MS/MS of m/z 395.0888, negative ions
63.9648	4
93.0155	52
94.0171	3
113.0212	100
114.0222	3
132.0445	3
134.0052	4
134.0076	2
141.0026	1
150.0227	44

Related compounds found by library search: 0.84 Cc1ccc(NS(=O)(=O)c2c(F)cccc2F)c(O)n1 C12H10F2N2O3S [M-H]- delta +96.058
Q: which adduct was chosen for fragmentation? [M-H]-
Neutral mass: 396.0955
Elemental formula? C18H18F2N2O4S
Deduced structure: O=C(NCc1ccccc1S(=O)(=O)N1CCOCC1)c1cc(F)ccc1F
MS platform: Bruker timsTOF Pro 2
Energy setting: 40 eV
CCS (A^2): 184.8
